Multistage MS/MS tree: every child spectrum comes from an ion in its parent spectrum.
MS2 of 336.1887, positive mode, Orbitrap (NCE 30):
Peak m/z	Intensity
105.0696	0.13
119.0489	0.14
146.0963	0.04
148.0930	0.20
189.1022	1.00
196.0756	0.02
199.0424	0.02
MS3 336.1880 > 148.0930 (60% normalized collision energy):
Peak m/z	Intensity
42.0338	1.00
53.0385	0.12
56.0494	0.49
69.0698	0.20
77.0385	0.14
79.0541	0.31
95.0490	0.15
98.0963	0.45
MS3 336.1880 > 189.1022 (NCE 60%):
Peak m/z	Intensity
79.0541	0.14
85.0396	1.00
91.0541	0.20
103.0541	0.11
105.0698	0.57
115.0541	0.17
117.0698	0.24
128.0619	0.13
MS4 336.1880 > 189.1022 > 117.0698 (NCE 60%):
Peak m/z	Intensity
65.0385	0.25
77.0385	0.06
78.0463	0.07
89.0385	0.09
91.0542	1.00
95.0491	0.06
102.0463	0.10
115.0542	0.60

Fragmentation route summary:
C18H24F2N3O+ -(C11H12N2O)-> C7H12F2N+
C18H24F2N3O+ -(C7H11F2N)-> C11H13N2O+ -(C2H4N2O)-> C9H9+
{"adduct": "[M+H]+", "formula": "C18H23F2N3O", "smiles": "O=C(NCC1Cc2ccccc2CN1)N1CCC2(CC1)CC2(F)F"}
